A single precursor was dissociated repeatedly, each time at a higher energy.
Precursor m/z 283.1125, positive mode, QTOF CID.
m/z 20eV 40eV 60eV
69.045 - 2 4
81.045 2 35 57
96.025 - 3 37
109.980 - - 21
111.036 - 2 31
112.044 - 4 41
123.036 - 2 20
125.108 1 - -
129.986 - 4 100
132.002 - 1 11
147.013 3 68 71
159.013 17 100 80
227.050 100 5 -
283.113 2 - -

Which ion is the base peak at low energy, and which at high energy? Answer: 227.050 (C9H9ClFN4+) and 129.986 (C5H2ClFN+), respectively.
Adduct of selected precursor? [M+H]+
Product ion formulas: 227.050 C9H9ClFN4+; 159.013 C6H5ClFN2+; 147.013 C5H5ClFN2+; 132.002 C5H4ClFN+; 129.986 C5H2ClFN+; 123.036 C6H4FN2+; 112.044 C5H5FN2+; 111.036 C5H4FN2+
Deduce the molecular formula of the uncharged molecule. C13H16ClFN4
Write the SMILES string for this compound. CC(C)(C)n1cc(CNc2ncc(F)cc2Cl)cn1
Name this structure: N-[(1-tert-butyl-1H-pyrazol-4-yl)methyl]-3-chloro-5-fluoropyridin-2-amine
